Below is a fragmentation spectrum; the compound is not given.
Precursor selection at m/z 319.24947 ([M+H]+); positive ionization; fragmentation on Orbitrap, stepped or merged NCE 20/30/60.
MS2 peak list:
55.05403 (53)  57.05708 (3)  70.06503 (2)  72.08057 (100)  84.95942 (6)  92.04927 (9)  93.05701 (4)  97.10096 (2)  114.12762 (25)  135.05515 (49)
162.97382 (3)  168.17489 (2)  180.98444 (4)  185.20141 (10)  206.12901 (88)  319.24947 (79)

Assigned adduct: [M+H]+. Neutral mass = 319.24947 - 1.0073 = 318.2422 Da.
Candidates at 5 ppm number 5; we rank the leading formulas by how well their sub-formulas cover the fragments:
C18H30N4O +0.7 ppm, 96%
C15H31FN4O2 -2.9 ppm, 56%
C16H35N2O2P -4.5 ppm, 55%
C18H38S2 +2.2 ppm, 15%
C17H34O5 +4.9 ppm, 15%
Final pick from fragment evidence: C18H30N4O, at +0.7 ppm, RDBE 6.
Can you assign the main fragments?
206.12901 C11H16N3O+, loss of C7H15N
135.05515 C7H7N2O+, loss of C11H24N2
114.12762 C7H16N+, loss of C11H15N3O
72.08057 C4H10N+, loss of C14H21N3O
55.05403 C4H7+, loss of C14H24N4O
Putative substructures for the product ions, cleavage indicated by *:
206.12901 *C(C)(C)CNC(=O)NCc1cccnc1
135.05515 *C(=O)NCc1cccnc1
114.12762 *N1CC(C)CC(C)C1
72.08057 *NCC(*)(C)C
Conclusion: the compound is CC1CC(C)CN(C(C)(C)CNC(=O)NCc2cccnc2)C1, formula C18H30N4O.
